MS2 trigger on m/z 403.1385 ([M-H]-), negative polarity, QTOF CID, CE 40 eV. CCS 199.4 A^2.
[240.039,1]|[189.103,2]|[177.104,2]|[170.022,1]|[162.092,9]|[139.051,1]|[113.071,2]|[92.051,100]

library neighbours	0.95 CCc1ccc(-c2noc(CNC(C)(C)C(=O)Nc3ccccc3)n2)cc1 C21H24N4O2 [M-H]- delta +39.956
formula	C20H19F3N4O2
precursor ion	C20H18F3N4O2-
fragments	162.092 C10H12NO-, 92.051 C6H6N-
smiles	CC(C)(NCc1nc(-c2cccc(C(F)(F)F)c2)no1)C(=O)Nc1ccccc1
name	2-methyl-N-phenyl-2-[({3-[3-(trifluoromethyl)phenyl]-1,2,4-oxadiazol-5-yl}methyl)amino]propanamide
